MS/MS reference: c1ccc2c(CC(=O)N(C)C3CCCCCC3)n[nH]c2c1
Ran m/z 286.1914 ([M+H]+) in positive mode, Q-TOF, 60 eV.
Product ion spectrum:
159.055 : 4 = C9H7N2O+ / 131.061 : 100 = C8H7N2+ / 104.050 : 26 / 103.055 : 3 / 77.039 : 16 = C6H5+
